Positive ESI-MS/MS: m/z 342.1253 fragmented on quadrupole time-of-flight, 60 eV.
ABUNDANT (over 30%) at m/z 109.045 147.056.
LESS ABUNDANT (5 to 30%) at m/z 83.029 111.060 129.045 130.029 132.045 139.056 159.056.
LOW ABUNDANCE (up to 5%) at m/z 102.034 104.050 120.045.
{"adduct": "[M+H]+", "formula": "C18H16FN3O3", "smiles": "Fc1ccc(OC)c(CC(=O)NCc2nc3ccccc3c(=O)[nH]2)c1"}
